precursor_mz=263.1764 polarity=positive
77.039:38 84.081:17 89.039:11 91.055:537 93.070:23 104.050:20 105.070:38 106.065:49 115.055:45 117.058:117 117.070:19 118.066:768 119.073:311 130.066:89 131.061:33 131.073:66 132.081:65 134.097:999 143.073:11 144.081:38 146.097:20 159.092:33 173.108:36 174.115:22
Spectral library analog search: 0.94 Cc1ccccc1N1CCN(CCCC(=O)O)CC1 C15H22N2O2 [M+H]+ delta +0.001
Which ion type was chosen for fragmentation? [M+H]+
Formula: C15H22N2O2
Single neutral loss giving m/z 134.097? C6H11NO2
Compound: 2-[4-(2-methylphenyl)piperazin-1-yl]butanoic acid
Resolved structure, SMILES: CCC(C(=O)O)N1CCN(c2ccccc2C)CC1
Instrument: Bruker timsTOF Pro 2
Collision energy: 60 eV
